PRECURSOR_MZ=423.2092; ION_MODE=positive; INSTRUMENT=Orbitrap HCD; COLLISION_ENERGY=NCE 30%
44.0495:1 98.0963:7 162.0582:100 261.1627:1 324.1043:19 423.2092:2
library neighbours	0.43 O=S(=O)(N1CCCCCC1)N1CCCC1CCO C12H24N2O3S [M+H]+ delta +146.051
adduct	[M+H]+
candidate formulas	C17H34N4O4S2 (-0.5 ppm), C22H34ClF3S (-0.6 ppm), C16H34Cl2F2N4O2 (-1.8 ppm), C19H32ClF5O2 (+2.0 ppm), C22H31FN2O3S (-4.8 ppm); 59 CHNOPSFCl formulas within 5 ppm
formula	C17H34N4O4S2
precursor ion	C17H35N4O4S2+
smiles	O=S(=O)(N1CCCCCC1)N1CCCN(S(=O)(=O)N2CCCCCC2)CC1
name	1,4-bis(1-azepanylsulfonyl)-1,4-diazepane
